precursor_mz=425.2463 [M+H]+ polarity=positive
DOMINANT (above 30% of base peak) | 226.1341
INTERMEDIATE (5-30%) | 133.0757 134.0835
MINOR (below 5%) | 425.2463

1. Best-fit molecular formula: C26H28N6
2. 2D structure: c1ccc(CN(CCN(Cc2ccccn2)Cc2ccccn2)Cc2ccccn2)nc1
3. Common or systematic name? TPEN
4. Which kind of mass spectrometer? Orbitrap ID-X
5. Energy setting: NCE 20%
